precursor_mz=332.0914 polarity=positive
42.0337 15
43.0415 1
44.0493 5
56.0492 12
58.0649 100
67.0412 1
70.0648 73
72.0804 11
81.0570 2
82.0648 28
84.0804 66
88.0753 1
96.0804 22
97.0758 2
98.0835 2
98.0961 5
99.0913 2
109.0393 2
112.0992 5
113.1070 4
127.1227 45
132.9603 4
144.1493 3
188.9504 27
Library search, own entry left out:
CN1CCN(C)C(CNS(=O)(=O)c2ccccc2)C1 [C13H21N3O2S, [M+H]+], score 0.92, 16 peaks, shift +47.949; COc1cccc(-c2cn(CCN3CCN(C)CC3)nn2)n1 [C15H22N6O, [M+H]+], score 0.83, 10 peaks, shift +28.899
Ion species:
[M+H]+
Assigned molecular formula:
C14H19Cl2N3O2
Fragment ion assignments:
84.0804 C5H10N+, 70.0648 C4H8N+, 58.0649 C3H8N+
Which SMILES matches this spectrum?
CN1CCN(C)C(CNC(=O)c2c(O)cc(Cl)cc2Cl)C1
Instrument:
Orbitrap ID-X
CE:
NCE 60%
